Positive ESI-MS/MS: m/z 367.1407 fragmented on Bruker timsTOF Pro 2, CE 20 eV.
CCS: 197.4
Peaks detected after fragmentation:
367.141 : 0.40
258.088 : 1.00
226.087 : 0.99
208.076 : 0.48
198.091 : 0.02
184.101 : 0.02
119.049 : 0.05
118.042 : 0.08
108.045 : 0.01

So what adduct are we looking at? [M+H]+
Formula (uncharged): C19H18N4O4
Write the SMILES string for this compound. c1ccc(NC(=O)c2ccc(Cn3nc(C)c([N+](=O)[O-])c3C)cc2)c(O)c1
